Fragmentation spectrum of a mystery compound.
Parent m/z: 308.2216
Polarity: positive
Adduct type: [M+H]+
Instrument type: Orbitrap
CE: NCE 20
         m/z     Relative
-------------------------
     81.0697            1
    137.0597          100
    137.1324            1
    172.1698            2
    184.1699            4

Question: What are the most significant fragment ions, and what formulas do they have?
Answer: 184.1699 C11H22NO+; 137.0597 C8H9O2+
Question: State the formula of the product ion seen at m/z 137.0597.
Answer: C8H9O2+
Question: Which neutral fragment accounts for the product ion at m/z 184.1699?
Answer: C7H8O2
Question: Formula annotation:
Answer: C18H29NO3
Question: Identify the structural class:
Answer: Benzenoids > Phenols > Methoxyphenols
Question: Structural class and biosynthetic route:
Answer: Alkaloids > Pseudoalkaloids
Question: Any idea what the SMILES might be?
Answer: COc1cc(CNC(=O)CCCCCCC(C)C)ccc1O
Question: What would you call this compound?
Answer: Dihydrocapsaicin
Question: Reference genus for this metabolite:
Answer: Capsicum
